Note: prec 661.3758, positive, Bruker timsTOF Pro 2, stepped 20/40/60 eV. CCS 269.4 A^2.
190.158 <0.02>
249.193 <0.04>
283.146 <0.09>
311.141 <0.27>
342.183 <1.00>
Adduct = [2M+Na]+
Formula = C14H29N3O3S
Precursor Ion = C28H58N6NaO6S2+
Fragments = 249.193 C13H26N2NaO+
Name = N-[4-(2-methylbutan-2-yl)cyclohexyl]-2-[(methylsulfamoyl)amino]acetamide
Smiles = C1CC(C(C)(C)CC)CCC1NC(=O)CNS(=O)(=O)NC
